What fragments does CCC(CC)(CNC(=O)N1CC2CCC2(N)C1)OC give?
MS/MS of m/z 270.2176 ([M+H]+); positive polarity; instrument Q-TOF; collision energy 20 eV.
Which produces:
96.081:66  97.040:160  100.112:32  113.108:113  139.087:508  156.114:260  221.165:44  238.192:1000  270.218:39
